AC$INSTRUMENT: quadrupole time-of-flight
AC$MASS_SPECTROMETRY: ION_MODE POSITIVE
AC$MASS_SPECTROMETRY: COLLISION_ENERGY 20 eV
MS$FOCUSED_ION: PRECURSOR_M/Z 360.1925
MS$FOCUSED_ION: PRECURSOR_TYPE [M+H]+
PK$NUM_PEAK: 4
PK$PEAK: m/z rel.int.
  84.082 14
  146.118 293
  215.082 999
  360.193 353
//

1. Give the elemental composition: C19H25N3O4
2. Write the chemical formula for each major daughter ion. 215.082 C12H11N2O2+, 146.118 C7H16NO2+
3. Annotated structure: C1C(OCCO)CCCN1Cc1c[nH]nc1-c1ccc2c(c1)OCCO2
